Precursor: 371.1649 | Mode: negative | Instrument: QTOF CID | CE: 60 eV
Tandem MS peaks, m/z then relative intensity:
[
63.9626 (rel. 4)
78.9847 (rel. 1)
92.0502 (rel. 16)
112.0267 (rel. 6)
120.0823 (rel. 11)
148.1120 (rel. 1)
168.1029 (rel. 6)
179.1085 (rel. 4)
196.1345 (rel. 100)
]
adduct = [M-H]-
formula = C17H28N2O5S
name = 3,3-dicyclobutyl-2-{[(1,1-dioxo-1lambda6-thiolan-3-yl)(methyl)carbamoyl]amino}propanoic acid
smiles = CN(C(=O)NC(C(=O)O)C(C1CCC1)C1CCC1)C1CCS(=O)(=O)C1
